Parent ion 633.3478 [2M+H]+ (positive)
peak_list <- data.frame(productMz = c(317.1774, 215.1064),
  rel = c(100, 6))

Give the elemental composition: C17H21FN4O. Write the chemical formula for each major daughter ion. 317.1774 C17H22FN4O+. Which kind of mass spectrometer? Bruker timsTOF Pro 2. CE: 20 eV. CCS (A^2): 244.3.
